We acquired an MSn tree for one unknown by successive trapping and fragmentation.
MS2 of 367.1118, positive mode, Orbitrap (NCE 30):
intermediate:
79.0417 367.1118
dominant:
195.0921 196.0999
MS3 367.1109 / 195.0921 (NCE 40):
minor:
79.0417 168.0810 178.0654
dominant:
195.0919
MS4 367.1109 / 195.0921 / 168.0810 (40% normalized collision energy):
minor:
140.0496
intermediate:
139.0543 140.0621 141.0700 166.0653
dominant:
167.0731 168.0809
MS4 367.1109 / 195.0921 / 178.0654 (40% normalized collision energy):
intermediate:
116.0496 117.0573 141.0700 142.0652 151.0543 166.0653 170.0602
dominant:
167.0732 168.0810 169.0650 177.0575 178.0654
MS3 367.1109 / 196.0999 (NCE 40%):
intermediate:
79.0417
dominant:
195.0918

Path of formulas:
C20H19N2O3S+, minus C7H8O3S gives C13H11N2+, minus CHN gives C12H10N+
C20H19N2O3S+, minus C7H8O3S gives C13H11N2+, minus H3N gives C13H8N+
adduct	[M+H]+
formula	C20H18N2O3S
smiles	COc1ccc(S(=O)(=O)Nc2ccccc2C=Cc2ccncc2)cc1
